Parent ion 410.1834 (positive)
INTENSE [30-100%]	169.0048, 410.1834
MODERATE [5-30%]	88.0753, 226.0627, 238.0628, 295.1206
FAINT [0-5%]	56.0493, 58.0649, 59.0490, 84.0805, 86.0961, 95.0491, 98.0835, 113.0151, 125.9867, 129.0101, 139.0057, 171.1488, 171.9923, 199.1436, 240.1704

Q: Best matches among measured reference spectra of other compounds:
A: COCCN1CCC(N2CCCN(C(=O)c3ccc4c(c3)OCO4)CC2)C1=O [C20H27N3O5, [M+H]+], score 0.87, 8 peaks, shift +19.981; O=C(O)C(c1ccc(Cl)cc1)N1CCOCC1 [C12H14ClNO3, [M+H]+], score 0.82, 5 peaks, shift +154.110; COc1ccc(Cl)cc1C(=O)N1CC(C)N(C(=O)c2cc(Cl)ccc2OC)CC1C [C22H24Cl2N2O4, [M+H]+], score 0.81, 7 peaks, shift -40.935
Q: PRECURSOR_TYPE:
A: [M+H]+
Q: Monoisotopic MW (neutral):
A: 409.1768
Q: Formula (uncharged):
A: C20H28ClN3O4
Q: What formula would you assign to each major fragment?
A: 295.1206 C15H20ClN2O2+; 226.0627 C11H13ClNO2+; 169.0048 C8H6ClO2+
Q: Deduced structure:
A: O(C)c1ccc(Cl)cc1C(=O)N1CCCN(C2CCN(CCOC)C2=O)CC1
Q: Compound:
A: 3-[4-(5-CHLORO-2-METHOXYBENZOYL)-1,4-DIAZEPAN-1-YL]-1-(2-METHOXYETHYL)PYRROLIDIN-2-ONE
Q: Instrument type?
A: Orbitrap ID-X
Q: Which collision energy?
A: stepped or merged NCE 20/45/60
